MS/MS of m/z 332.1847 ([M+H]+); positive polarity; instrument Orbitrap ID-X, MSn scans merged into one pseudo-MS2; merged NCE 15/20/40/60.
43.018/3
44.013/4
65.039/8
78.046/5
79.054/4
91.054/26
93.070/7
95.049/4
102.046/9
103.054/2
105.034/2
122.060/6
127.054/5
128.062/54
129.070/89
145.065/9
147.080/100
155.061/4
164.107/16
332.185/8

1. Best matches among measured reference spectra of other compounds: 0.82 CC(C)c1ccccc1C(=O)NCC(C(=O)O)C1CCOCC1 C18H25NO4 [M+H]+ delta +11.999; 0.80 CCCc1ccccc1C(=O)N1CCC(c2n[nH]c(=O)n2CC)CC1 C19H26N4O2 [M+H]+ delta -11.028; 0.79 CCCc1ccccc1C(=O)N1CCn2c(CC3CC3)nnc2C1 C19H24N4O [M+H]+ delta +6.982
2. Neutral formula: C19H25NO4
3. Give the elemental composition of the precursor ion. C19H26NO4+
4. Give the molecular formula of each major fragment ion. 164.107 C10H14NO+, 147.080 C10H11O+, 145.065 C10H9O+, 129.070 C10H9+, 128.062 C10H8+, 102.046 C8H6+, 91.054 C7H7+, 65.039 C5H5+
5. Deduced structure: CC(C)c1ccccc1C(=O)NC1CCOC2(C1)CC(C(=O)O)C2
